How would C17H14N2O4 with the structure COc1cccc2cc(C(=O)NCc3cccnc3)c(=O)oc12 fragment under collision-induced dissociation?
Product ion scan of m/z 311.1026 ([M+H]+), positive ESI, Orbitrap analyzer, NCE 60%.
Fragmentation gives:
# Mass  RelativeIntensity
92.0490  100
65.0381  24
119.0486  16
203.0338  11
175.0387  10
117.0330  8
110.0595  6
107.0599  4
89.0381  4
91.0537  3
135.0436  3
